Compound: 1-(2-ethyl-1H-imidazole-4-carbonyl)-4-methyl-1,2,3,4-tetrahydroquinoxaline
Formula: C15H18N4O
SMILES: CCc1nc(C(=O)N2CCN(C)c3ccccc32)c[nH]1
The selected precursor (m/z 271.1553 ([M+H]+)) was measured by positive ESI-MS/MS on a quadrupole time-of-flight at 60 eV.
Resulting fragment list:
**strong (over 30%)** 95.061; 123.056; 133.077
**medium (5 to 30%)** 68.050; 80.050; 119.061; 134.084; 147.092
